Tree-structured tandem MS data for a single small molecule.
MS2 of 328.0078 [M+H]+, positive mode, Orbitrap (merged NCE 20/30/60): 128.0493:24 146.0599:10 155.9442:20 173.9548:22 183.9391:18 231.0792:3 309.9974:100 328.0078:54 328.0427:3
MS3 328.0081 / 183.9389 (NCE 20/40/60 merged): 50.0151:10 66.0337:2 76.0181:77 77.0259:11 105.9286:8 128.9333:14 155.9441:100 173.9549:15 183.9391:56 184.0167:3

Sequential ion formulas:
C15H11BrN3O+, minus C9H8N2 gives C6H3BrNO+
Formula	C15H10BrN3O
Name	5-bromo-N-(8-quinolinyl)nicotinamide
Smiles	N(C(=O)c1cncc(Br)c1)c1cccc2cccnc12
